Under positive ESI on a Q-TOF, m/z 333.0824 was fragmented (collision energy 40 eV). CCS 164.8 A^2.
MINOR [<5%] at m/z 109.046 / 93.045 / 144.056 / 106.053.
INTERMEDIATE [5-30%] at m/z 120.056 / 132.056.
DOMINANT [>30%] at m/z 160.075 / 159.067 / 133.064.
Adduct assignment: [M+H]+. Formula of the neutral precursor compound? C15H13FN4O2S. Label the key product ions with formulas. 109.046 C7H6F+. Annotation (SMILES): Cc1cc(F)ccc1S(=O)(=O)Nc1cccnc1-n1cccn1.
